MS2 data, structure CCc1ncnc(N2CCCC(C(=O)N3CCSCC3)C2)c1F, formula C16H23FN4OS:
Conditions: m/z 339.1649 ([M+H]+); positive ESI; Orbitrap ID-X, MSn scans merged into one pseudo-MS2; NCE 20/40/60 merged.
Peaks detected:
(339.1650 100.0) [C16H24FN4OS+]
(208.1246 33.9) [C11H15FN3+]
(180.0932 28.1) [C9H11FN3+]
(143.0615 25.3)
(154.0774 22.5) [C7H9FN3+]
(116.0525 11.4) [C5H10NS+]
(88.0214 8.1) [C3H6NS+]
(236.1197 7.9) [C12H15FN3O+]
(59.9902 7.6)
(67.0541 5.6) [C5H7+]
(71.0291 4.0)
(218.1091 4.0) [C12H13FN3+]
